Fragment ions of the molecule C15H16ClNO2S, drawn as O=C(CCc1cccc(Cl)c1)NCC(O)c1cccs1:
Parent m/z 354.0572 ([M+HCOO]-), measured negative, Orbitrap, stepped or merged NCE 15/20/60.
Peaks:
{41.9980, 3.3} CNO-
{44.9979, 100.0}
{82.9954, 3.7} C4H3S-
{165.0103, 4.4}
{224.0482, 62.1} C11H11ClNO2-
{308.0516, 54.3} C15H15ClNO2S-
{354.0573, 2.3}
